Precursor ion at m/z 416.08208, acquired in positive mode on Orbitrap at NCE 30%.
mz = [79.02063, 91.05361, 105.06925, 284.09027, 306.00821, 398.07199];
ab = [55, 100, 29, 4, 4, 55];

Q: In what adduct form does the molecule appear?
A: [M+H]+
Q: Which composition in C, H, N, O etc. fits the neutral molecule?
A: C20H18ClN3O3S
Q: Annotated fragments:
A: 398.07199 C20H17ClN3O2S+, 306.00821 C13H9ClN3O2S+, 91.05361 C7H7+
Q: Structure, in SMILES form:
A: COc1ccc(NC(=O)c2nc(SCc3ccccc3)ncc2Cl)c(OC)c1
